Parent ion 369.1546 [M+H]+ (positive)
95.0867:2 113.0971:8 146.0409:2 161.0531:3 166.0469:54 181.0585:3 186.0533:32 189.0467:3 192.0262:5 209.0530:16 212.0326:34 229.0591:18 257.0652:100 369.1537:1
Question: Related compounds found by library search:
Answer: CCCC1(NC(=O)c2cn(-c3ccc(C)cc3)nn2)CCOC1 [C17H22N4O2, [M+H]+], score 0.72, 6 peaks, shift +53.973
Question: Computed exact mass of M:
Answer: 368.1460
Question: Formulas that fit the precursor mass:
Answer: C21H27Cl2F (-0.2 ppm), C14H21ClN8O2 (-0.7 ppm), C16H24ClF3N2O2 (-1.4 ppm), C17H19F3N4O2 (+3.6 ppm); 87 CHNOPSFCl formulas within 10 ppm
Question: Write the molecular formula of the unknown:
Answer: C17H19F3N4O2
Question: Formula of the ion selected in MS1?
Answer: C17H20F3N4O2+
Question: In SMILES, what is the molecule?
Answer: CCC1(NC(=O)c2cn(-c3ccccc3C(F)(F)F)nn2)CCOCC1
Question: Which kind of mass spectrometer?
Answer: Bruker timsTOF Pro 2
Question: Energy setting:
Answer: 20 eV
Question: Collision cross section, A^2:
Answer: 182.9
